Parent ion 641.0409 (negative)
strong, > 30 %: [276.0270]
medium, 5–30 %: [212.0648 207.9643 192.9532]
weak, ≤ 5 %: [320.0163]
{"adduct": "[2M-H]-", "formula": "C12H13ClFNO4S", "fragments": "276.0270 C11H12ClFNO2S-, 207.9643 C6H4ClFNO2S-, 192.9532 C6H3ClFO2S-", "rdbe": "6", "smiles": "c1c(F)cc(S(=O)(=O)N2CC(C)C(C(=O)O)C2)cc1Cl", "instrument": "Bruker timsTOF Pro 2", "collision_energy": "60 eV", "ccs": "224.1"}
